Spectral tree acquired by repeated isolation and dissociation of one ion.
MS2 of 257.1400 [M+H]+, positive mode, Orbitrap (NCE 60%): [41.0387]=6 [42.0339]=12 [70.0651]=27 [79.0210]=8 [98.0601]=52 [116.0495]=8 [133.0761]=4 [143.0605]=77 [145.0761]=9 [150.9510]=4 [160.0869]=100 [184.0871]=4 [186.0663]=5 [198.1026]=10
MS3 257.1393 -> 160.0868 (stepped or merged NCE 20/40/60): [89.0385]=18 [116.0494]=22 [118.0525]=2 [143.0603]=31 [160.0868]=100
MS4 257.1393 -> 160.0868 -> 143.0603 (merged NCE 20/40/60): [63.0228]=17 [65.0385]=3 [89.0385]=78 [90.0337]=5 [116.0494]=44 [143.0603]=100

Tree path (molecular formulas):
C14H17N4O+ -(C5H7NO)-> C9H10N3+ -(H3N)-> C9H7N2+
1. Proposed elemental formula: C14H16N4O
2. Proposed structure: c1c(C)ccc2ncnc(NC3CC(=O)N(C)C3)c12
